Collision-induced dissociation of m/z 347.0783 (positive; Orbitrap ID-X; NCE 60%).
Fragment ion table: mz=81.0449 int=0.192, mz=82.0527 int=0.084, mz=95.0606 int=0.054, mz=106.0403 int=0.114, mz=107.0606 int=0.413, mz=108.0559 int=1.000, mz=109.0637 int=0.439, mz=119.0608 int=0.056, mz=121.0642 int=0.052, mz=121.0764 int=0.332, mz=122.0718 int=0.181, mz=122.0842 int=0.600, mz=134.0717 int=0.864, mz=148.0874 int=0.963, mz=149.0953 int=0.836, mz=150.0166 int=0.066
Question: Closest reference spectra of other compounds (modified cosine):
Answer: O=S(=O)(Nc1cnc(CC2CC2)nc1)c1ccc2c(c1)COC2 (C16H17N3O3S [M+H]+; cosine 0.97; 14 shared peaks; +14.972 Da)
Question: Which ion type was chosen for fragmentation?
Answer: [M+H]+
Question: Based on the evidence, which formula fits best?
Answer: C13H13F3N4O2S
Question: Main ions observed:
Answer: 148.0874 C8H10N3+; 134.0717 C7H8N3+; 122.0842 C7H10N2+; 108.0559 C5H6N3+; 107.0606 C6H7N2+
Question: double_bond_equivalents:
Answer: 8
Question: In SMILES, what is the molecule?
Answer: O=S(=O)(Nc1cnc(CC2CC2)nc1)c1c[nH]c(C(F)(F)F)c1
